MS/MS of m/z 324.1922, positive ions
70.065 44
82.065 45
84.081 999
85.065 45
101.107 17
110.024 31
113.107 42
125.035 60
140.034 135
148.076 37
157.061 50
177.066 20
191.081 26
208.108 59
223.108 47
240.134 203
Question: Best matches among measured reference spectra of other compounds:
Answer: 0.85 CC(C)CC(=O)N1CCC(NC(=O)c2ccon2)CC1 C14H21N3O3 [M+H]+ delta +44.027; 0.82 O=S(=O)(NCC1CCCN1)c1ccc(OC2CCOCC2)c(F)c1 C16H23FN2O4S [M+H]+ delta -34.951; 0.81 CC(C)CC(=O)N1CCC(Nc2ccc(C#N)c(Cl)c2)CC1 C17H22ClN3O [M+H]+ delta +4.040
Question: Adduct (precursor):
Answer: [M+H]+
Question: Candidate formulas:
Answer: C16H31ClFNS (-0.2 ppm), C16H25N3O4 (+1.3 ppm), C14H30FN3S2 (-4.9 ppm); 24 CHNOPSFCl formulas within 10 ppm
Question: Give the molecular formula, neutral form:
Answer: C16H25N3O4
Question: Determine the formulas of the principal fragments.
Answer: 240.134 C11H18N3O3+; 223.108 C11H15N2O3+; 208.108 C10H14N3O2+; 157.061 C6H9N2O3+; 140.034 C6H6NO3+; 125.035 C5H5N2O2+; 84.081 C5H10N+; 82.065 C5H8N+
Question: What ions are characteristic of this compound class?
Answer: 84.081 = tetrahydropyridinium (piperidine type)
Question: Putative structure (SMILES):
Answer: COCc1nocc1C(=O)NC1CCN(C(=O)CC(C)C)CC1
Question: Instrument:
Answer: Bruker timsTOF Pro 2
Question: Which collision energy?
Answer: 40 eV
Question: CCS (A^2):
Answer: 178.4
